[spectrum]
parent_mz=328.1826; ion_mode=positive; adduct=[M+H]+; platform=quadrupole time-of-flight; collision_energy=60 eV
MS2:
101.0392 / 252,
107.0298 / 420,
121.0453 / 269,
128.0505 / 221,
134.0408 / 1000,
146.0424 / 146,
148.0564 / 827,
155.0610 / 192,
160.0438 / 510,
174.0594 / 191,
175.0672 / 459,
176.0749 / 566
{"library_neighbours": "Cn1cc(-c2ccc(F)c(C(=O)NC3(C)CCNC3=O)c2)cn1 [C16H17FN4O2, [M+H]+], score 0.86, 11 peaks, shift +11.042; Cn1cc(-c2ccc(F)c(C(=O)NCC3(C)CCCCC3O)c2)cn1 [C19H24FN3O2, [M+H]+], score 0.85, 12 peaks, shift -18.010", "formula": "C19H22FN3O", "precursor_ion": "C19H23FN3O+", "fragments": "176.0749 C10H9FN2+; 175.0672 C10H8FN2+; 160.0438 C9H5FN2+; 148.0564 C9H7FN+; 134.0408 C8H5FN+", "smiles": "c1(F)ccc(-c2cnn(C)c2)cc1C(=O)NC1CC1C1CCCC1"}
